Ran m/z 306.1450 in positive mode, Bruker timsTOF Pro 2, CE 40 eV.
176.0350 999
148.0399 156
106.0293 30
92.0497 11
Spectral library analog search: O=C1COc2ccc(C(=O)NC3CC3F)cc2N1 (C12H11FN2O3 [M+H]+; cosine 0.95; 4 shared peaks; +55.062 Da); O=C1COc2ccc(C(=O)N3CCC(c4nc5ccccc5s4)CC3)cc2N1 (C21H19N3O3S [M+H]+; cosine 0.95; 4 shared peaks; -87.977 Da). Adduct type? [M+H]+. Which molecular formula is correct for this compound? C15H19N3O4. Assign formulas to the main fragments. 176.0350 C9H6NO3+, 148.0399 C8H6NO2+. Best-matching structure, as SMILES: CC(C)(C)NC(=O)CNC(=O)c1ccc2c(c1)NC(=O)CO2. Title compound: N-tert-butyl-2-[(3-oxo-3,4-dihydro-2H-1,4-benzoxazin-6-yl)formamido]acetamide.
